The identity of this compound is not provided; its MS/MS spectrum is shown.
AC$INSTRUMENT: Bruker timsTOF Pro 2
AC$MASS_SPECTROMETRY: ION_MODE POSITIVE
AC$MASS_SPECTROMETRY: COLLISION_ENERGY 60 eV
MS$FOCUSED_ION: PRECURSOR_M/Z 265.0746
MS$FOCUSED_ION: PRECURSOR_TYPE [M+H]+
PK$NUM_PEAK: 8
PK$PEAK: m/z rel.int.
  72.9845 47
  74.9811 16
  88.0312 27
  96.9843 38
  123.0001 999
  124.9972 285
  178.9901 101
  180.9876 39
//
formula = C13H13ClN2O2
smiles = C1CN(C(=O)c2cc3cccc(Cl)c3o2)CC1N
